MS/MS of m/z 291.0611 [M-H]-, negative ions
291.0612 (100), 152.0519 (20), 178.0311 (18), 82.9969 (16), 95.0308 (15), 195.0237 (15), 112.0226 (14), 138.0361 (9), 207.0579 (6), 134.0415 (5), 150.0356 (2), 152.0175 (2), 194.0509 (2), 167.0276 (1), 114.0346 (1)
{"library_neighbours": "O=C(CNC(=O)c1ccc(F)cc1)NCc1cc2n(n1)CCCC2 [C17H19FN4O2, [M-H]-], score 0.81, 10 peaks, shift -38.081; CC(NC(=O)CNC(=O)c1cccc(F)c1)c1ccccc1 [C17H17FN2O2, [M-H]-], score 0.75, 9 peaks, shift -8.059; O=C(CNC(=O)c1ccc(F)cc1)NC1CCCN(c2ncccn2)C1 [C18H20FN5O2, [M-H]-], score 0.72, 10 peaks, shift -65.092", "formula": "C14H13FN2O2S", "smiles": "O=C(CNC(=O)c1ccc(F)cc1)NCc1cccs1", "instrument": "Bruker timsTOF Pro 2", "collision_energy": "stepped 20/40/60 eV", "ccs": "167.3"}
